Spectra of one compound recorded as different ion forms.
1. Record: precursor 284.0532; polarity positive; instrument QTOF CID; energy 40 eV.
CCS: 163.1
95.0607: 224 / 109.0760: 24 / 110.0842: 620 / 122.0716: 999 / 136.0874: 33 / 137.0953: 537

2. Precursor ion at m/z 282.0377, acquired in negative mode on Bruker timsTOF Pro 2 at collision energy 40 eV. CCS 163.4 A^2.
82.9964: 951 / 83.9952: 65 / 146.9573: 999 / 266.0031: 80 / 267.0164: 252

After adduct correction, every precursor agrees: 283.0459 from 284.0532 as [M+H]+; 283.0450 from 282.0377 as [M-H]-.
formula	C11H13N3O2S2
fragments	from the [M-H]- precursor, 267.0164 C10H9N3O2S2-; 146.9573 C4H3O2S2-; 82.9964 C4H3S-
smiles	CN(C)c1ccc(NS(=O)(=O)c2cccs2)cn1
